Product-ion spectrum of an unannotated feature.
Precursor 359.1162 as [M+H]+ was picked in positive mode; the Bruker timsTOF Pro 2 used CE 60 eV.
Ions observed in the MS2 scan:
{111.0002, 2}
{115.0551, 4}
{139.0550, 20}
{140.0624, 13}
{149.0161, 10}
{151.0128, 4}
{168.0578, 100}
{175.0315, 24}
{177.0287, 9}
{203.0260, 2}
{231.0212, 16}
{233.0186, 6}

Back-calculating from [M+H]+, 359.1162 - 1.0073 yields a neutral mass of 358.1089 Da.
Note: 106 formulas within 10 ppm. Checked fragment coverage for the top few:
C11H19N8O2PS 0.0 ppm, 92%
C19H19ClN2O3 +1.4 ppm, 96%
C18H19N2O4P +1.9 ppm, 97%
C17H15FN4O4 +3.3 ppm, 97%
C15H12F2N8O -3.6 ppm, 97%
Fragment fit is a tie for C19H19ClN2O3 and C18H19N2O4P. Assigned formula C19H19ClN2O3 (+1.4 ppm, RDBE 11).
Peak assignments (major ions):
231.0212 C13H8ClO2+, loss of C6H12N2O
175.0315 C11H8Cl+, loss of C8H12N2O3
140.0624 C11H8+, loss of C8H12ClN2O3
139.0550 C11H7+, loss of C8H13ClN2O3
Each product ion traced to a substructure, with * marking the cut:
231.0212 *C(=O)c1ccc(Oc2cccc(Cl)c2)cc1
ID: c1(Oc2ccc(C(=O)N3CCC(CC(N)=O)C3)cc2)cccc(Cl)c1  FORMULA: C19H19ClN2O3
